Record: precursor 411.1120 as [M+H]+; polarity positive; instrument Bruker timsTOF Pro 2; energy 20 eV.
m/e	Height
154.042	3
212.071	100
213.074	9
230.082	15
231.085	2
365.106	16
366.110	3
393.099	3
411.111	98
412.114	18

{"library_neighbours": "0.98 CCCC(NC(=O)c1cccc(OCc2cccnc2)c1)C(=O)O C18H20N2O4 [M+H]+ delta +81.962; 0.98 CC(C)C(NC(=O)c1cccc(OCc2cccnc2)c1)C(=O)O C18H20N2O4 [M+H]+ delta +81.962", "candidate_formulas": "C11H18F4N4O8 (-3.3 ppm), C22H19ClN2O4 (+3.4 ppm), C13H15FN10O3S (+3.4 ppm), C13H25Cl2FN2O7 (+5.9 ppm), C12H20Cl2F4N6O (+8.6 ppm); 223 CHNOPSFCl formulas within 10 ppm", "formula": "C22H19ClN2O4", "precursor_ion": "C22H20ClN2O4+", "fragments": "365.106 C21H18ClN2O2+, 212.071 C13H10NO2+, 154.042 C8H9ClN+", "smiles": "O=C(NC(Cc1ccccc1Cl)C(=O)O)c1cccc(OCc2cccnc2)c1", "name": "3-(2-chlorophenyl)-2-({3-[(pyridin-3-yl)methoxy]phenyl}formamido)propanoic acid"}
